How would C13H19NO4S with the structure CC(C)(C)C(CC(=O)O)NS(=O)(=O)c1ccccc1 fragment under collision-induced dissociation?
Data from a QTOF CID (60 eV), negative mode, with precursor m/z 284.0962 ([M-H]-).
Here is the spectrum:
Abundant (30-100%): m/z 78.9739; 92.0514; 156.0125
Less abundant (5-30%): m/z 77.9666; 79.9818; 93.0349
Low abundance (0-5%): m/z 63.9633
Ion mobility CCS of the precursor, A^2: 162.1
